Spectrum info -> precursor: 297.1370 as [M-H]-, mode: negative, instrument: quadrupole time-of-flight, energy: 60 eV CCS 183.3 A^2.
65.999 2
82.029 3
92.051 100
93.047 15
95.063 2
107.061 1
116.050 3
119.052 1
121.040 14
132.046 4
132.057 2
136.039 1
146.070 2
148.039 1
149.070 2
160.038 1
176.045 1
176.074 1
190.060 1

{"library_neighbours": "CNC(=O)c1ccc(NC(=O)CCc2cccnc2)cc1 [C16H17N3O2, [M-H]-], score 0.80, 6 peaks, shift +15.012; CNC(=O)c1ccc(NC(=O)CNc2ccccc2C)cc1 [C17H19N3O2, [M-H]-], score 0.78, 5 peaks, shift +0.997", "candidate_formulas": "C16H18N4O2 (+4.4 ppm), C16H26OS2 (+5.9 ppm), C13H22ClF3N2 (+6.4 ppm), C11H19ClN8 (+7.2 ppm), C13H24F2O3S (+9.6 ppm); 29 CHNOPSFCl formulas within 10 ppm", "formula": "C16H18N4O2", "fragments": "121.040 C6H5N2O-, 93.047 C5H5N2-, 92.051 C6H6N-", "groups": "amide; lactam; benzene ring; piperazine; pyrazole", "smiles": "Cc1cc(CC(=O)N2CCN(c3ccccc3)C(=O)C2)n[nH]1"}
